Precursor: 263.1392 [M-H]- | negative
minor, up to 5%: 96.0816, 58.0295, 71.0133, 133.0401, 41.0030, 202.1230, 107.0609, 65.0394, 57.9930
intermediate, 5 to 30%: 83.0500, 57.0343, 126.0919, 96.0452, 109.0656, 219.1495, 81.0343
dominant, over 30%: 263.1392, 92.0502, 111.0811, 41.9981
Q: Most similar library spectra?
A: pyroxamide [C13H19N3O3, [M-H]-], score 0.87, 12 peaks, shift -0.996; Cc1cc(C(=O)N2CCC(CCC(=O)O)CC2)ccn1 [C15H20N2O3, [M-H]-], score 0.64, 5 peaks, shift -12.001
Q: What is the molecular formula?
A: C14H20N2O3
Q: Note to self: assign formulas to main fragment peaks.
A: 126.0919 C7H12NO-, 111.0811 C7H11O-, 109.0656 C7H9O-, 96.0452 C5H6NO-, 92.0502 C6H6N-, 83.0500 C5H7O-, 57.0343 C3H5O-, 41.9981 CNO-
Q: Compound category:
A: Benzene and substituted derivatives
Q: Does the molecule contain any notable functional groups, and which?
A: amide, benzene ring
Q: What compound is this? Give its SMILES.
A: O=C(CCCCCCC(=O)Nc1ccccc1)NO
Q: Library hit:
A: Vorinostat
Q: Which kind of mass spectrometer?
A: Orbitrap ID-X, MSn scans merged into one pseudo-MS2
Q: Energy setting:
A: merged NCE 20/30/40/60
